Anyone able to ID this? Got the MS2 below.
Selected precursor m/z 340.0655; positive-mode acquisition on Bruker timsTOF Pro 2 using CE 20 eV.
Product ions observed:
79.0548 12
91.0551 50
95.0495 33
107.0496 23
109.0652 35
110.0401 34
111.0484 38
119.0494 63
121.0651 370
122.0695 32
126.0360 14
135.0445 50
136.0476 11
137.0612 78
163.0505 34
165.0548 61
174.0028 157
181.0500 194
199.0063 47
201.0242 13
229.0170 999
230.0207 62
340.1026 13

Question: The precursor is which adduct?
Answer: [M+H]+
Question: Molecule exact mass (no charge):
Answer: 339.0577
Question: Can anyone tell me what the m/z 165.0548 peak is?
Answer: C9H9O3+
Question: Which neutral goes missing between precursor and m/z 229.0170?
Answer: C6H6FN
Question: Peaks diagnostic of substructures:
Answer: 121.0651 = methoxybenzyl, 107.0496 = hydroxybenzyl
Question: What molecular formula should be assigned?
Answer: C15H14FNO5S
Question: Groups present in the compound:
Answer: carboxylic acid, methoxy, aniline nitrogen, sulfonamide, benzene ring, aryl fluoride
Question: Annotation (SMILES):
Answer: OC(=O)Cc1ccc(OC)c(S(=O)(=O)Nc2cccc(F)c2)c1
